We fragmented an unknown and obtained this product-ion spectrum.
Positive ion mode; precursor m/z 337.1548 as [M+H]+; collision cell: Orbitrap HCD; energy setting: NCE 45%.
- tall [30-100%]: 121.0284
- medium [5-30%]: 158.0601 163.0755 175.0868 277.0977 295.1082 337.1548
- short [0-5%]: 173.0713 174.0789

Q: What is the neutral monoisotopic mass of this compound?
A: 336.1474
Q: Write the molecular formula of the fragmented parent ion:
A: C20H21N2O3+
Q: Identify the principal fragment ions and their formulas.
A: 295.1082 C17H15N2O3+, 175.0868 C10H11N2O+, 121.0284 C7H5O2+
Q: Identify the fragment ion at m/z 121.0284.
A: C7H5O2+
Q: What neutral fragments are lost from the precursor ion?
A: C3H6 (propene) to 295.1082
Q: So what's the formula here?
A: C20H20N2O3
Q: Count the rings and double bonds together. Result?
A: 12
Q: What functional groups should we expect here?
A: amide; benzene ring; pyridine; furan
Q: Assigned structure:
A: CC(C)Oc1ccc(C(=O)NCc2cncc(-c3ccoc3)c2)cc1
